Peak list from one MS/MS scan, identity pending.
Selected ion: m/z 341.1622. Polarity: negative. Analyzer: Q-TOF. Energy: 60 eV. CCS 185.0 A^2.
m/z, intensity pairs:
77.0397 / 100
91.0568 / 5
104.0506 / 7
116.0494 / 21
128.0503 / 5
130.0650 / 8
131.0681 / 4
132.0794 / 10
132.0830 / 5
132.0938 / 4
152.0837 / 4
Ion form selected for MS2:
[M-H]-
Which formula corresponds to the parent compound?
C18H22N4O3
Elucidated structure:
C(Cc1cnn(C)c1)NC(=O)C1COCC(=O)N1Cc1ccccc1
